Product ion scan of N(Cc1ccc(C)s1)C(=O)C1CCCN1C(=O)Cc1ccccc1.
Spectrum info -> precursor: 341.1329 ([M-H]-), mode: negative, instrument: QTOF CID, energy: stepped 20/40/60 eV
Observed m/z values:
  m/z 97.0117 (230) [C5H5S-]
  m/z 117.0343 (80) [C8H5O-]
  m/z 223.0910 (999) [C11H15N2OS-]
  m/z 341.1276 (29)
Collision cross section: 186.5
